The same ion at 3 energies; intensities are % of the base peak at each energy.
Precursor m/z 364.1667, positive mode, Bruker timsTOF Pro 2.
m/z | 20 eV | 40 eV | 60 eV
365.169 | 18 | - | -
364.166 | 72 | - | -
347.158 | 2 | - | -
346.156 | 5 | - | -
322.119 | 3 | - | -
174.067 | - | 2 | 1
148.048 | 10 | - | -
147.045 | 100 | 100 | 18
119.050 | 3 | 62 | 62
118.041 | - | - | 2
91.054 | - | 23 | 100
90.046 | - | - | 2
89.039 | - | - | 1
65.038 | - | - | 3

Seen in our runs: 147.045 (C9H7O2+) tops the low-energy scan, 91.054 (C7H7+) tops the high-energy scan.
Precursor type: [M+H]+. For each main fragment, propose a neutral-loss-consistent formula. 147.045 C9H7O2+, 119.050 C8H7O+, 91.054 C7H7+. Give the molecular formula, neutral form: C21H21N3O3. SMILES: CC(C)N(Cc1nc2ccccc2c(=O)[nH]1)C(=O)c1ccc2c(c1)COC2. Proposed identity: N-[(4-oxo-3,4-dihydroquinazolin-2-yl)methyl]-N-(propan-2-yl)-1,3-dihydro-2-benzofuran-5-carboxamide.
